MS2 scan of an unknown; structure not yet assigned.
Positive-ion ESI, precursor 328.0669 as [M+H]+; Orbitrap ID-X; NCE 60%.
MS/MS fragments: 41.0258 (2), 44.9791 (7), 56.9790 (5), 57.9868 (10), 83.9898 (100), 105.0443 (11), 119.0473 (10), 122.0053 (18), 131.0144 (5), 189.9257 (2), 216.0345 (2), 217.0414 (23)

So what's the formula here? C15H10FN5OS. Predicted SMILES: Fc1ccc(OCc2nnc3sc(-c4cccnc4)nn23)cc1. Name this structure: 4-fluorophenyl [6-(3-pyridinyl)[1,2,4]triazolo[3,4-b][1,3,4]thiadiazol-3-yl]methyl ether.
